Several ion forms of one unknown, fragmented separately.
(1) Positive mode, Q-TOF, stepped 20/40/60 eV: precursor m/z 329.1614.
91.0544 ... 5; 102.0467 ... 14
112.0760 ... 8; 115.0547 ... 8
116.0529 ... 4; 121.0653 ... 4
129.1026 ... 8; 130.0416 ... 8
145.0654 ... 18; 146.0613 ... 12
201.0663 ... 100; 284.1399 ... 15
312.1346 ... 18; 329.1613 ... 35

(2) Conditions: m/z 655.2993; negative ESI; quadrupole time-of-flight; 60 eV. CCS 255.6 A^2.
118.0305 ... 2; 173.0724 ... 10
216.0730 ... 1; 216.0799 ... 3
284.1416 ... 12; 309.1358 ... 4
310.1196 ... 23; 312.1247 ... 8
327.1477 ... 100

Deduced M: 328.1541 from 329.1614 as [M+H]+, 328.1533 from 655.2993 as [2M-H]-.
Suggest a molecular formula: C17H20N4O3. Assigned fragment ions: from the [M+H]+ precursor, 312.1346 C17H18N3O3+; 284.1399 C16H18N3O2+; 201.0663 C11H9N2O2+; 130.0416 C7H4N3+; 129.1026 C6H13N2O+. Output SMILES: COc1cccc(-c2cc(C(=O)N3CCC(C(N)=O)CC3)[nH]n2)c1.
